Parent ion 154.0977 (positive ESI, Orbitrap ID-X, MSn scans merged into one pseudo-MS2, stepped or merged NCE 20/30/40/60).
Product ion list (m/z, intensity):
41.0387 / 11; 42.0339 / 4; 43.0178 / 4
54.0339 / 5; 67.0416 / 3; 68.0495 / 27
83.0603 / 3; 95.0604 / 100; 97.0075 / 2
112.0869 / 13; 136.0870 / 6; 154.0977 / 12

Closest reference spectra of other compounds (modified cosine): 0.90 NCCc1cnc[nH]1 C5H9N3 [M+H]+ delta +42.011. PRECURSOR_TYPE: [M+H]+. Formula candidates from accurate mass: C7H11N3O (+1.4 ppm). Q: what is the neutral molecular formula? C7H11N3O. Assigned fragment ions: 136.0870 C7H10N3+, 112.0869 C5H10N3+, 95.0604 C5H7N2+, 68.0495 C4H6N+, 54.0339 C3H4N+. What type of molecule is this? Carboxylic acids and derivatives / Carboxylic acid derivatives. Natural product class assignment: Alkaloids > Histidine alkaloids > Imidazole alkaloids. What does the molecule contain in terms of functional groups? amide; imidazole. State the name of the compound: N-Acetylhistamine. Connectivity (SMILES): CC(=O)NCCc1cnc[nH]1. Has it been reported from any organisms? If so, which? Spinacia oleracea, Caenorhabditis elegans.
